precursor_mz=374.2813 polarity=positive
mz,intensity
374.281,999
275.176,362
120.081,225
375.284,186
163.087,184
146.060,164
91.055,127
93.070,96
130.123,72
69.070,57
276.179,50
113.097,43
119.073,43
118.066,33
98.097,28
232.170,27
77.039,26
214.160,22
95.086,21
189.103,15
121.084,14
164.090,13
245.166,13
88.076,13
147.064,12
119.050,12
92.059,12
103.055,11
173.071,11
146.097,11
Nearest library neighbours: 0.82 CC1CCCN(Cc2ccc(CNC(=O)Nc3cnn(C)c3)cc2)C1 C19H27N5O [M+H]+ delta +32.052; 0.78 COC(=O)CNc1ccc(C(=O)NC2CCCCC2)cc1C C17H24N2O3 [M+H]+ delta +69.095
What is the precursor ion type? [M+H]+
Which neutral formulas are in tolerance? C22H35N3O2 (+2.9 ppm), C17H35F4N3O (+6.4 ppm), C27H35N (-7.8 ppm); 15 CHNOPSFCl formulas within 10 ppm
What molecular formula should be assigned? C22H35N3O2
Marker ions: 91.055 = benzyl/tropylium
Please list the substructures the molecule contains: tertiary amine, urea, benzene ring, piperidine
SMILES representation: C1C(NC(=O)NCc2ccc(CN3CCCCC3C)cc2)CC(C)OC1C
MS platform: Bruker timsTOF Pro 2
Which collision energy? 20/40/60 eV combined
Collision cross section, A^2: 208.0
